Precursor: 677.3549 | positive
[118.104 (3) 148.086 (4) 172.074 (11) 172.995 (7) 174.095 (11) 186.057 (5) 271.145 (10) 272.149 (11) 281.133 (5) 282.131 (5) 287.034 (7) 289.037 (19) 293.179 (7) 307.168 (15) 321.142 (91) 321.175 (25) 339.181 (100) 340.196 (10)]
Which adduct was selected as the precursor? [2M+H]+
What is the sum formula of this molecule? C19H22N4O2
Annotated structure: Cc1nc(C)c(C(=O)NC2CCN(Cc3ccccc3)C2=O)nc1C
Instrument: Bruker timsTOF Pro 2
Collision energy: stepped 20/40/60 eV
CCS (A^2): 244.8
